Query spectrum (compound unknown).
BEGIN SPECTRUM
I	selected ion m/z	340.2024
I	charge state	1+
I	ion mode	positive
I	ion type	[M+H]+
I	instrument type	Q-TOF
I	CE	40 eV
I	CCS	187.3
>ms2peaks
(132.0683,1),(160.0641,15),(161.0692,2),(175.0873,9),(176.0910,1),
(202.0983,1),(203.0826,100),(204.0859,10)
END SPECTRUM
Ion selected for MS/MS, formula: C20H26N3O2+
Note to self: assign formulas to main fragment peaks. 203.0826 C11H11N2O2+; 175.0873 C10H11N2O+; 160.0641 C9H8N2O+
Deduce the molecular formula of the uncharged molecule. C20H25N3O2
RDBE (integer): 10
Q: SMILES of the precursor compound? C1(C2CC2)C(C2CC2)CN1C(=O)c1ccc2c(c1)NC(=O)C(C)N2C
